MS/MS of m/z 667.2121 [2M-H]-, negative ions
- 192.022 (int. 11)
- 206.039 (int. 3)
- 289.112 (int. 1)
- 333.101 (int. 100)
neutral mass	334.1084
formula	C17H19ClN2O3
fragments	333.101 C17H18ClN2O3-, 206.039 C11H9ClNO-, 192.022 C10H7ClNO-
smiles	Cc1nc(CN2CCCCC2C(=O)O)oc1-c1ccc(Cl)cc1
instrument	Bruker timsTOF Pro 2
collision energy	20/40/60 eV combined
ccs	245.2
